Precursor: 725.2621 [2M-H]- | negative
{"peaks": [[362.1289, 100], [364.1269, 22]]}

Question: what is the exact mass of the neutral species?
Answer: 363.1350
Question: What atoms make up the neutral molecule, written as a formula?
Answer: C18H22ClN3O3
Question: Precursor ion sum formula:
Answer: C36H43Cl2N6O6-
Question: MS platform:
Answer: Bruker timsTOF Pro 2
Question: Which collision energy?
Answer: 40 eV
Question: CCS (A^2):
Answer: 252.2
